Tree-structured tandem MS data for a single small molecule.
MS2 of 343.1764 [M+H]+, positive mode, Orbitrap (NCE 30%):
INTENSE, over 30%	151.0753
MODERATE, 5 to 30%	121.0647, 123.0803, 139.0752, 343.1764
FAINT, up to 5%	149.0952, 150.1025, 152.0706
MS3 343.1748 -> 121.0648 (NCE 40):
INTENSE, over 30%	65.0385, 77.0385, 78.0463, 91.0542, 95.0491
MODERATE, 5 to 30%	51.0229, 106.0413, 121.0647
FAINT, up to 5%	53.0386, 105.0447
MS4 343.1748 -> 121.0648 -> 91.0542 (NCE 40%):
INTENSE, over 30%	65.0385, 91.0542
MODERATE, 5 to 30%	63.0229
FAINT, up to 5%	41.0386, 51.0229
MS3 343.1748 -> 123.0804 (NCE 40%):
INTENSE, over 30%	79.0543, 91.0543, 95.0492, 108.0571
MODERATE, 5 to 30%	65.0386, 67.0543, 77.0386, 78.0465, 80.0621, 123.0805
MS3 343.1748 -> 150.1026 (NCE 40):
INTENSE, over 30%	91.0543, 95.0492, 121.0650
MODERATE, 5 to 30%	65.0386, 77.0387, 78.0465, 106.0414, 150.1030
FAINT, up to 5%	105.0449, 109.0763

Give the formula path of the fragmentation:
C18H23N4O3+ -(C10H14N4O2)-> C8H9O+ -(CH2O)-> C7H7+
C18H23N4O3+ -(C10H12N4O2)-> C8H11O+
C18H23N4O3+ -(C10H11NO3)-> C8H12N3+
- Elemental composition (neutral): C18H22N4O3
- Annotation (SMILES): COc1ccc(OC)c(CNC(=O)c2ccnc(N3CCCC3)n2)c1
- Name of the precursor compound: N-[(2,5-dimethoxyphenyl)methyl]-2-(pyrrolidin-1-yl)pyrimidine-4-carboxamide
